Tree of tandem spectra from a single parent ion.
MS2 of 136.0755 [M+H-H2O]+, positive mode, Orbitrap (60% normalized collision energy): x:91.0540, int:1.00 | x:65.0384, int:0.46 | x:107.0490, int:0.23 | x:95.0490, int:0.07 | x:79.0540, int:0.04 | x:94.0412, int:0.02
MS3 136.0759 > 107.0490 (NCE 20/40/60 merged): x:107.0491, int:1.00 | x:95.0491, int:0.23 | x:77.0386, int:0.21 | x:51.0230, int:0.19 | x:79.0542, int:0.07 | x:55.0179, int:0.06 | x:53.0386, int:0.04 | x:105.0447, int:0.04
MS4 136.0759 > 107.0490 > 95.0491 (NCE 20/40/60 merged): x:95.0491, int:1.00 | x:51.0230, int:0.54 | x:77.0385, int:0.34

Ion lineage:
C8H10NO+ -(CH3N)-> C7H7O+ -(C)-> C6H7O+
Formula: C8H11NO2
Class: Benzenoids > Phenols > 1-hydroxy-2-unsubstituted benzenoids
Name: Octopamine
Smiles: NCC(O)c1ccc(O)cc1
